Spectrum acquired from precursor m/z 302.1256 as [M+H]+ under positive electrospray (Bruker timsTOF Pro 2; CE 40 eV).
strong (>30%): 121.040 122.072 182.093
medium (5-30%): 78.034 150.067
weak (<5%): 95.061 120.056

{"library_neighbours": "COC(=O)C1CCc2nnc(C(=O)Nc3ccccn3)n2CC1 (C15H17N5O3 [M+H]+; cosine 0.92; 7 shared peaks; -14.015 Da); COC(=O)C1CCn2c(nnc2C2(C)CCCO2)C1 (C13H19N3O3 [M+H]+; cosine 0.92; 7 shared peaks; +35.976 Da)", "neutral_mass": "301.1175", "formula": "C14H15N5O3", "fragments": "182.093 C8H12N3O2+; 150.067 C7H8N3O+; 122.072 C6H8N3+; 121.040 C6H5N2O+; 78.034 C5H4N+", "smiles": "COC(=O)C1CCn2c(nnc2C(=O)Nc2ccccn2)C1", "name": "methyl 3-[(pyridin-2-yl)carbamoyl]-5H,6H,7H,8H-[1,2,4]triazolo[4,3-a]pyridine-7-carboxylate"}
